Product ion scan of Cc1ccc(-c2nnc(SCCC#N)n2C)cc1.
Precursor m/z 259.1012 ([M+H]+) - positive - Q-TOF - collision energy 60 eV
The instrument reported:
{"masses": [74.007,77.040,79.055,89.039,90.047,91.055,103.055,105.070,116.050,117.058,118.066,130.066,131.062,132.069,132.082,147.092],
 "heights": [13,6,4,8,7,100,5,4,18,23,47,19,8,7,31,18]}
